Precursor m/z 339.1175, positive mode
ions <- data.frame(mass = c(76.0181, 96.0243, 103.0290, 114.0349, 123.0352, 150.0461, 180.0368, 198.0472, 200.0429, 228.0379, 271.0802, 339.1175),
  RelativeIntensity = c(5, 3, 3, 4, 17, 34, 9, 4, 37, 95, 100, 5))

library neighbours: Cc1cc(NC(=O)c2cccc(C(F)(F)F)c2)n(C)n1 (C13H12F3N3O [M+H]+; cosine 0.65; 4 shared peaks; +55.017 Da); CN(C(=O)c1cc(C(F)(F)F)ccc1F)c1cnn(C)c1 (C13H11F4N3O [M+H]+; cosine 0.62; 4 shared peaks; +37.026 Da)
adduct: [M+H]+
formula: C14H13F3N6O
smiles: Cn1nc(C(F)(F)F)c2cc(C(=O)NCCn3cccn3)cnc21
instrument: Orbitrap ID-X, MSn scans merged into one pseudo-MS2
collision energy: merged NCE 20/30/40/60
